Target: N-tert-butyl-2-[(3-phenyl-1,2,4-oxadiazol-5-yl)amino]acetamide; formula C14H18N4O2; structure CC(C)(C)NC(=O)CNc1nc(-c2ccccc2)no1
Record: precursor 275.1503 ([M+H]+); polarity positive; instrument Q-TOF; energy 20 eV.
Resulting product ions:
mass/charge = 73.040, 77.040, 101.035, 119.061, 145.040, 157.098, 174.067, 202.062, 219.088, 275.151
I(rel) = 0.02, 0.03, 1.00, 0.79, 0.74, 0.08, 0.18, 0.15, 0.47, 0.09
Collision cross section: 167.8
